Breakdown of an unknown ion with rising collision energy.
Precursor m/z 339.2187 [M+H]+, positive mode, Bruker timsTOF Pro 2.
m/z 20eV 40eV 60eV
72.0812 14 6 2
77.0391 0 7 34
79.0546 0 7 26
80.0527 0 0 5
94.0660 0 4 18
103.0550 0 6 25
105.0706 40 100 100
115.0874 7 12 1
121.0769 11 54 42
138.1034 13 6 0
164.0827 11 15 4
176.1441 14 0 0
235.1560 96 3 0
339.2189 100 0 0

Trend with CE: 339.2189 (C20H27N4O+) dominant early, 105.0706 (C8H9+) dominant late.
Question: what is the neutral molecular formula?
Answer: C20H26N4O
Question: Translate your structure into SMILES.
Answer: CC(c1ccccc1)N(CC1CC1)C(=O)NC1CCc2[nH]ncc2C1
